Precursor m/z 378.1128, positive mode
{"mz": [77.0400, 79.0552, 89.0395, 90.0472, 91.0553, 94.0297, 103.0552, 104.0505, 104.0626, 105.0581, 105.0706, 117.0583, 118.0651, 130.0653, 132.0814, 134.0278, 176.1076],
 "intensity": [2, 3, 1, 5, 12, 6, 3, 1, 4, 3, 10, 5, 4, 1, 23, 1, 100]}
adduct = [M+H]+
neutral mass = 377.1045
formula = C17H19N3O5S
fragments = 118.0651 C8H8N+, 117.0583 C8H7N+, 94.0297 C5H4NO+, 91.0553 C7H7+, 90.0472 C7H6+
diagnostic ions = 91.0553 = benzyl/tropylium
groups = amide; sulfonamide; benzene ring; pyridine; morpholine
smiles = O=C(NCc1ccc(S(=O)(=O)N2CCOCC2)cc1)c1ncccc1O
instrument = Bruker timsTOF Pro 2
collision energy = 60 eV
ccs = 185.0
